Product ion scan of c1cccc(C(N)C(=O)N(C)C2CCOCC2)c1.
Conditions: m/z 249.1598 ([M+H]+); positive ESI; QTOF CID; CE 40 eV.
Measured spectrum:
mz,intensity,formula
77.0387,7,C6H5+
79.0549,40,C6H7+
83.0498,13,C5H7O+
84.0815,5,C5H10N+
91.0547,43,C7H7+
106.0657,100,C7H8N+
114.0917,19,C6H12NO+
120.0816,25,C8H10N+
